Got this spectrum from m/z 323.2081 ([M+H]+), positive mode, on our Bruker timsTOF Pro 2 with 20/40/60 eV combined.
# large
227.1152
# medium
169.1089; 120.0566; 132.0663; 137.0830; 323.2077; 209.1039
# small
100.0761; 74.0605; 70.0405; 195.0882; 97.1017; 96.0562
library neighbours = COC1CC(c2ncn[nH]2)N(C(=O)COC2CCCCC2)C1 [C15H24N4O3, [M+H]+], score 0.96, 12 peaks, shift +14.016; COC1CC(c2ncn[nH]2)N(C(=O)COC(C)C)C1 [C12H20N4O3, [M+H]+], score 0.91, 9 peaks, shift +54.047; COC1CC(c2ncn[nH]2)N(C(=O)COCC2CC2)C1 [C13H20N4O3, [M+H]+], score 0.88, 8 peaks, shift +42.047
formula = C16H26N4O3
fragments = 227.1152 C9H15N4O3+, 169.1089 C7H13N4O+, 120.0566 C6H6N3+
rdbe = 6
groups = amide; methoxy; pyrrolidine
name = 1-[(2S,4R)-4-methoxy-2-(1H-1,2,4-triazol-5-yl)pyrrolidin-1-yl]-2-[(4-methylcyclohexyl)oxy]ethan-1-one
smiles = COC1CC(c2ncn[nH]2)N(C(=O)COC2CCC(C)CC2)C1
